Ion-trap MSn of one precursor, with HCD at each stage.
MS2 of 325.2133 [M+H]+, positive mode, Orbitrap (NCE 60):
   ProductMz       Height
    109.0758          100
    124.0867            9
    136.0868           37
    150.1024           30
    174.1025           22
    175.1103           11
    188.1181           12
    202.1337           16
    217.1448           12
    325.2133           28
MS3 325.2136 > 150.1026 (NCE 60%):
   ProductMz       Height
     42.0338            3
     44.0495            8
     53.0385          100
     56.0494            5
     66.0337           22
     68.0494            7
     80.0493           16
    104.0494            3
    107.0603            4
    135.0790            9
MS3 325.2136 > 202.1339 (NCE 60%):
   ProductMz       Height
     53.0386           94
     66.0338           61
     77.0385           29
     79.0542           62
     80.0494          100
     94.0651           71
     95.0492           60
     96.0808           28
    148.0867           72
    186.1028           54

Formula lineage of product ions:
C18H25N6+ -(C10H13N3)-> C8H12N3+
C18H25N6+ -(C6H9N3)-> C12H16N3+
{"formula": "C18H24N6", "smiles": "C1C2CN(c3ncnc(C)c3C)CC2CN1c1cc(CC)ncn1"}
